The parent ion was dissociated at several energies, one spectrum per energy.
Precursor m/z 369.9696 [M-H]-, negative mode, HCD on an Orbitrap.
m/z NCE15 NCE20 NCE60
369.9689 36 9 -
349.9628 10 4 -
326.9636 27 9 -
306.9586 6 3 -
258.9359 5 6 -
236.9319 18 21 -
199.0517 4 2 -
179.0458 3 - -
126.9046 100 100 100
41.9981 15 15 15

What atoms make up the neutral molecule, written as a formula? C9H11FIN3O4
Molecule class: Pyrimidine nucleosides / Pyrimidine 2-deoxyribonucleosides
What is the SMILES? Nc1nc(=O)n(C2OC(CO)C(O)C2F)cc1I
Give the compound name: Fiacitabine
